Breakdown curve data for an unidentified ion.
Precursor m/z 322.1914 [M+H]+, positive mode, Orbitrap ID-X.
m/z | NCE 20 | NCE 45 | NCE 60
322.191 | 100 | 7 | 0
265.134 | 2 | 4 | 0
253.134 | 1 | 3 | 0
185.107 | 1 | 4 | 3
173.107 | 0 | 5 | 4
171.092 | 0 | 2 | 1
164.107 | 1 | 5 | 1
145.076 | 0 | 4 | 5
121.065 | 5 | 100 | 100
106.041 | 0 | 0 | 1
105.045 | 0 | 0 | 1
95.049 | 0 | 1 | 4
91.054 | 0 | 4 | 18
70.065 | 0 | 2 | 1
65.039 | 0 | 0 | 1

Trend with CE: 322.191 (C20H24N3O+) dominant early, 121.065 (C8H9O+) dominant late.
1. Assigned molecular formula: C20H23N3O
2. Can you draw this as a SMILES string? C1CCN(Cc2ccc(OC)cc2)CC1c1nc2ccccc2[nH]1
